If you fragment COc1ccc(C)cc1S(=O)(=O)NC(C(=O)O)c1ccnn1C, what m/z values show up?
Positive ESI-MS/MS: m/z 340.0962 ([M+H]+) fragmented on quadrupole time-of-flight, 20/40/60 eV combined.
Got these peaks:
	69.045,3
	82.053,2
	83.061,9
	95.061,4
	96.056,100
	110.072,36
	111.080,45
	139.051,11
	140.050,2
	155.070,3
	340.097,7
CCS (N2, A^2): 177.2
